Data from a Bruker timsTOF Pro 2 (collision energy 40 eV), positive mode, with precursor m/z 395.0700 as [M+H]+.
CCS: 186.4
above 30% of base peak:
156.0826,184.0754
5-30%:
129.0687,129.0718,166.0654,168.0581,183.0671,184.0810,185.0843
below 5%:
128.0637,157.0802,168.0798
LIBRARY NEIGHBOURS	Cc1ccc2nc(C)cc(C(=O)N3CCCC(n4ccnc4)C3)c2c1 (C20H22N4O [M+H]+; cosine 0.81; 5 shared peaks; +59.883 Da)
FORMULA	C20H14N2O5S
PRECURSOR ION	C20H15N2O5S+
FRAGMENTS	185.0843 C12H11NO+; 184.0754 C12H10NO+; 168.0798 C12H10N+; 168.0581 C12H8O+; 166.0654 C12H8N+
SMILES	O=C1NC(=O)c2cc(S(=O)(=O)Nc3cccc(Oc4ccccc4)c3)ccc21
